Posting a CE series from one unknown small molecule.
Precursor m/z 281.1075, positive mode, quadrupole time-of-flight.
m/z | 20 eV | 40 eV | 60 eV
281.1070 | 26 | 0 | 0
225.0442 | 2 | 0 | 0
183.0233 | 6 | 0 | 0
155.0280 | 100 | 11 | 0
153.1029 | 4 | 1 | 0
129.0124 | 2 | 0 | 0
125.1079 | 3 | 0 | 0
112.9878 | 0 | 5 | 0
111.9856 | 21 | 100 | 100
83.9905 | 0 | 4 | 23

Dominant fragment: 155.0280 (C6H7N2OS+) at low energy, 111.9856 (C4H2NOS+) at high energy.
{"adduct": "[M+H]+", "fragments": "155.0280 C6H7N2OS+; 111.9856 C4H2NOS+; 83.9905 C3H2NS+", "formula": "C12H16N4O2S", "smiles": "c1scnc1C(=O)NC(C)c1nc(C(C)(C)C)no1"}
